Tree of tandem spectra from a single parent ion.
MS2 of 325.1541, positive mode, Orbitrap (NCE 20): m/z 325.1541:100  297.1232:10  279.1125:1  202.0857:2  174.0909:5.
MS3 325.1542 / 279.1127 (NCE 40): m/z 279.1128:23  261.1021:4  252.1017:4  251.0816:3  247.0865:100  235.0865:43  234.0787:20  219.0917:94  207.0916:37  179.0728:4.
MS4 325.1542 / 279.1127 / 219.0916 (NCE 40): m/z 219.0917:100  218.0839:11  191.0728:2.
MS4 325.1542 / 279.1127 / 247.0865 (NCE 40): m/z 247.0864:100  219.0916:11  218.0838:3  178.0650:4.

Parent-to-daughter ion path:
C19H21N2O3+, minus C2H6O gives C17H15N2O2+, minus C2H4O2 gives C15H11N2+
C19H21N2O3+, minus C2H6O gives C17H15N2O2+, minus CH4O gives C16H11N2O+
{"adduct": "[M+H]+", "formula": "C19H20N2O3", "smiles": "C(CNc1c(C(=O)OCC)cnc2c1ccc1ccccc12)OC"}
